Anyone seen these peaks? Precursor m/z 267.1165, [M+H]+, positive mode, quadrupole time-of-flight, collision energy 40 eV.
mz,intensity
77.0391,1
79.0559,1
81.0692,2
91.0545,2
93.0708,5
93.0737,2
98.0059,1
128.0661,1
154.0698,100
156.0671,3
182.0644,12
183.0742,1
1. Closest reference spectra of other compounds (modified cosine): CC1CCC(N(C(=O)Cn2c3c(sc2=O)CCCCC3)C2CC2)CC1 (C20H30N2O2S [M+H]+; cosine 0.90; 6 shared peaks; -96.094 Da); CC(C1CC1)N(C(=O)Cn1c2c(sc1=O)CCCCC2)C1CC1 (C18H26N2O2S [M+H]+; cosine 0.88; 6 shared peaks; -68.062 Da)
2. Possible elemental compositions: C11H12F2N6 (+0.3 ppm), C13H18N2O2S (+1.2 ppm), C11H20FO4P (+3.4 ppm); 21 CHNOPSFCl formulas within 10 ppm
3. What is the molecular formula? C13H18N2O2S
4. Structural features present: amide; thiazole
5. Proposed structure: O=C(Cn1c2c(sc1=O)CCCCC2)NC1CC1
